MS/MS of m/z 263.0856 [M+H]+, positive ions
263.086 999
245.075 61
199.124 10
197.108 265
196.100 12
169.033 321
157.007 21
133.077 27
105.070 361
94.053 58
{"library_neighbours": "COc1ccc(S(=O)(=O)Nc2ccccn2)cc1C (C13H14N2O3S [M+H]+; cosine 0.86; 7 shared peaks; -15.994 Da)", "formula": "C13H14N2O2S", "fragments": "245.075 C13H13N2OS+; 169.033 C8H9O2S+; 105.070 C8H9+", "neutral_losses": "H2O (water) to 245.075", "groups": "sulfonamide, benzene ring, pyridine", "smiles": "c1ccnc(NS(=O)(=O)c2ccc(C)c(C)c2)c1", "instrument": "Bruker timsTOF Pro 2", "collision_energy": "20 eV", "ccs": "159.7"}
